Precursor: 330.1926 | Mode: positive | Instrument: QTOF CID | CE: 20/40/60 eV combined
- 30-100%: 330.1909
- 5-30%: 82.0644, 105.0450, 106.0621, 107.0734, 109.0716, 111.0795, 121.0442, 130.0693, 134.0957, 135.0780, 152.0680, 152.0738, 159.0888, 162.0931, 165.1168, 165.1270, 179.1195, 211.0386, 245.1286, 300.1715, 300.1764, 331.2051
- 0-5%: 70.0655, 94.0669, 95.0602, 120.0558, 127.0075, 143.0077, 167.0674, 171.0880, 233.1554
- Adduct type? [M+H]+
- What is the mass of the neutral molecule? 329.1852
- Precursor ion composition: C17H24N5O2+
- Note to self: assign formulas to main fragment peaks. 107.0734 C7H9N+; 105.0450 C6H5N2+; 82.0644 C5H8N+
- Can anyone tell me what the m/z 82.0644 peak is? C5H8N+
- The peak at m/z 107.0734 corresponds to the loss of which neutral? C10H15N4O2
- Write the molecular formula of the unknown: C17H23N5O2
- Determine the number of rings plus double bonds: 9
- Functional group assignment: amide; aniline nitrogen
- Give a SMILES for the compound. n1ncccc1N1CCCN(C(=O)c2c(C)noc2C(C)C)CC1
